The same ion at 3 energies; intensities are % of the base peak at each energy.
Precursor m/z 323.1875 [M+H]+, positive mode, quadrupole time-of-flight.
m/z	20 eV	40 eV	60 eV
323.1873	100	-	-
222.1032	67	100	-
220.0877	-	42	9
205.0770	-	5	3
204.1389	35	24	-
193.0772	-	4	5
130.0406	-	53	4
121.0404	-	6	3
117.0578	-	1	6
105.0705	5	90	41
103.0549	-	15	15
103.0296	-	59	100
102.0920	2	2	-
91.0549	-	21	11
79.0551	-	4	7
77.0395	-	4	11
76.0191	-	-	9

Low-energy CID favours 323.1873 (C19H23N4O+), whereas high-energy CID favours 103.0296 (C6H3N2+).
1. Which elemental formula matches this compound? C19H22N4O
2. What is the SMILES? N#Cc1ccnc(NCc2ccccc2CN2CCC(O)CC2)c1
3. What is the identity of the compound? 2-[({2-[(4-hydroxypiperidin-1-yl)methyl]phenyl}methyl)amino]pyridine-4-carbonitrile
